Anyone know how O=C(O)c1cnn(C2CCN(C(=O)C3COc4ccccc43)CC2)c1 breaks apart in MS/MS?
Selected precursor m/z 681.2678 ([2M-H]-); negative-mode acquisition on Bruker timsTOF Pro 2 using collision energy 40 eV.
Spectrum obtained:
111.0200 4
147.0448 3
150.1030 2
194.0935 11
228.1031 3
296.1415 27
340.1304 100
